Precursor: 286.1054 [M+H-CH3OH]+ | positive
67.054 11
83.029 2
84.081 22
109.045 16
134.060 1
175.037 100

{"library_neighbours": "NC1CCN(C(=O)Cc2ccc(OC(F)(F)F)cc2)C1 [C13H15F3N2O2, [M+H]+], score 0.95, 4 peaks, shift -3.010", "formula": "C15H18F3NO3", "fragments": "175.037 C8H6F3O+, 84.081 C5H10N+, 67.054 C5H7+", "groups": "amide; methoxy; benzene ring; trifluoromethyl", "smiles": "C(=O)(Cc1cccc(OC(F)(F)F)c1)NC1CCC1COC", "instrument": "Bruker timsTOF Pro 2", "collision_energy": "40 eV", "ccs": "159.2"}
